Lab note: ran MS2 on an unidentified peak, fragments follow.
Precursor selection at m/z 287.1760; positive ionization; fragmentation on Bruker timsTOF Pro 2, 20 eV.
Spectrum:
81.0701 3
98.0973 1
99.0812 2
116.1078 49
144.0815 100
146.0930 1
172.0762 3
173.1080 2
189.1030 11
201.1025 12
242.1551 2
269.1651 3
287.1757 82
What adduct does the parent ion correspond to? [M+H]+
Product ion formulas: 201.1025 C12H13N2O+, 144.0815 C10H10N+, 116.1078 C6H14NO+
Single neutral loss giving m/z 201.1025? C5H10O
Give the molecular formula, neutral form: C17H22N2O2
In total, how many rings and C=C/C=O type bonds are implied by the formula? 8
Please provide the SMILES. C(CNC(=O)Cc1cn(C)c2ccccc12)C1CCCO1
Compound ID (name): 2-(1-methyl-1H-indol-3-yl)-N-[2-(oxolan-2-yl)ethyl]acetamide
